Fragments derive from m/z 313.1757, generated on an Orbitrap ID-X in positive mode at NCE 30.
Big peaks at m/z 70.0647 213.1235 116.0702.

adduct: [M+H]+
formula: C15H24N2O5
rdbe: 5
groups: carboxylic acid, amide, carbamate, pyrrolidine
smiles: CC(C)(C)OC(=O)N1CCCC1C(=O)N1CCCC1C(=O)O
name: Boc-Pro-Pro-OH
